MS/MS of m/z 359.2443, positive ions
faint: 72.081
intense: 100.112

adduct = [M+H]+
formula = C20H30N4O2
fragments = 100.112 C6H14N+
rdbe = 8
smiles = CCCCc1nc2cc(C=CC(=O)NO)ccc2n1CCN(CC)CC
name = Pracinostat
instrument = Orbitrap ID-X
collision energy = 30% (normalized)
